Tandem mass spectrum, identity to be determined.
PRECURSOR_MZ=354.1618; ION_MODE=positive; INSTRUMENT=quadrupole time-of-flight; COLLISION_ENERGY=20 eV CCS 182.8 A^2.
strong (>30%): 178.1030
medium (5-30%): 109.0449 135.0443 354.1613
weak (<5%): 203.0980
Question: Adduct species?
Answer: [M+H]+
Question: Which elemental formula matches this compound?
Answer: C20H20FN3O2
Question: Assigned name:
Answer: N-[(2-fluorophenyl)methyl]-N-{[5-(4-methoxyphenyl)-1,2,4-oxadiazol-3-yl]methyl}cyclopropanamine
Question: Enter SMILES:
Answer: COc1ccc(-c2nc(CN(Cc3ccccc3F)C3CC3)no2)cc1
